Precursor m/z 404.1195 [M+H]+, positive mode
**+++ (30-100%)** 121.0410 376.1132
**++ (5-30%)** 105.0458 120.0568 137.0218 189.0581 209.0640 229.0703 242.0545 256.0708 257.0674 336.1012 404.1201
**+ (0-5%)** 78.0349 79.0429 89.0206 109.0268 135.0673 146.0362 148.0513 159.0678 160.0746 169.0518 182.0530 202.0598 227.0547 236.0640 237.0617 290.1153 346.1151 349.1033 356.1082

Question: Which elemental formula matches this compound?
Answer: C16H12F3N9O
Question: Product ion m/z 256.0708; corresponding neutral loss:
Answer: C5H4N6
Question: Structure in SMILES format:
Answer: FC(F)(F)C1(c2nc(-c3ccncc3)no2)CCN(c2nccn3nnnc23)C1
Question: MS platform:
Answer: Bruker timsTOF Pro 2
Question: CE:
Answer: 20/40/60 eV combined
Question: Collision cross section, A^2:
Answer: 188.8
